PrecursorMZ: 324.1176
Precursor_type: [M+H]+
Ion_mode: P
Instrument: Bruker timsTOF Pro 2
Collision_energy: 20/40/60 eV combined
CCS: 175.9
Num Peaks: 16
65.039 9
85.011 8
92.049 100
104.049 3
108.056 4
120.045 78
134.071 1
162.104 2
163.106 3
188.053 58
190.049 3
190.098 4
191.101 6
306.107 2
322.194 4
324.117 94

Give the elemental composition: C18H17N3OS. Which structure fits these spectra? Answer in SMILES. Cc1ncccc1C(=O)NCCc1csc(-c2ccccc2)n1.
